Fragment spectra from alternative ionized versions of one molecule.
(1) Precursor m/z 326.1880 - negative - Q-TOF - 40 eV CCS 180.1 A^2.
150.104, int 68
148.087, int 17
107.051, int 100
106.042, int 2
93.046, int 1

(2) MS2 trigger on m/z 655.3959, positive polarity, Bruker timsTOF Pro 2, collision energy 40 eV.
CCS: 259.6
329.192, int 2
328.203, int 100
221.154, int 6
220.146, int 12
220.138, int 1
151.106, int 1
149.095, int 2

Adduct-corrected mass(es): 327.1953 from 326.1880 as [M-H]-; 327.1943 from 655.3959 as [2M+H]+.
Question: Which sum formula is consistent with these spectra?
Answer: C19H25N3O2
Question: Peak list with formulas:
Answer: from the [M-H]- precursor, 150.104 C8H12N3-, 148.087 C8H10N3-, 107.051 C7H7O-
Question: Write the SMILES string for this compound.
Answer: CCC(Oc1ccccc1C)C(=O)N1CCCC(c2ncc[nH]2)C1
